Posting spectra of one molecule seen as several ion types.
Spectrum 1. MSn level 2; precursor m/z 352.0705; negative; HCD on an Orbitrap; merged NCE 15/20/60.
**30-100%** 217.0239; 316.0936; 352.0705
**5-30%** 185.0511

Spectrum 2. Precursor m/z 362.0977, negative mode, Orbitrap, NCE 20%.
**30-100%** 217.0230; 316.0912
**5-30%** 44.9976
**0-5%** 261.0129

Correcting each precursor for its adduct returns 317.1011 from 352.0705 as [M+Cl]-; 317.0995 from 362.0977 as [M+HCOO]-.
Identify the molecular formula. C16H16FN3OS. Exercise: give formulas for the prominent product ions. from the [M+Cl]- precursor, 316.0936 C16H15FN3OS-; 217.0239 C11H6FN2S-. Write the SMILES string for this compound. CC(C)(C)NC(=O)c1csc2nc(-c3ccc(F)cc3)cn12.
